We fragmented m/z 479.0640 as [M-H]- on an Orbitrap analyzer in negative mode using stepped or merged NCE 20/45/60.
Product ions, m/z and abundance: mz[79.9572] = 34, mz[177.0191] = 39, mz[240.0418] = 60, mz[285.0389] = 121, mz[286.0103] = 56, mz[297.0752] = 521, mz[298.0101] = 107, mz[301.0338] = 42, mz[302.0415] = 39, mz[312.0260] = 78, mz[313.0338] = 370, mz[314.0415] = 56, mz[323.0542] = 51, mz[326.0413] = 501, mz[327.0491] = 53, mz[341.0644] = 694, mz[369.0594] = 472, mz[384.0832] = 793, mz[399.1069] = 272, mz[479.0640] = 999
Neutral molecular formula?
C21H20O11S
Chemotaxonomic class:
1-benzopyrans
What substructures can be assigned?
phenol; methoxy; sulfate ester; benzene ring
Suggested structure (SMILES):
COc1c2c(c(O)c3c(=O)c4c(OC)c(OS(=O)(=O)O)ccc4oc13)C1CCCC(C)(O2)O1
